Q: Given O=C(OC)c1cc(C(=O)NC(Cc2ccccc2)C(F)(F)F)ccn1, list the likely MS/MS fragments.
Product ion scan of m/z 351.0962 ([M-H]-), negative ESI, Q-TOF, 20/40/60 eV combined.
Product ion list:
+++ [30-100%] | 351.0972
++ [5-30%] | 136.0406, 190.0389, 239.0283, 260.0423, 281.0942, 311.0850, 331.0905
+ [0-5%] | 101.0401, 121.0160, 192.0332, 249.0676, 263.0830
CCS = 180.6
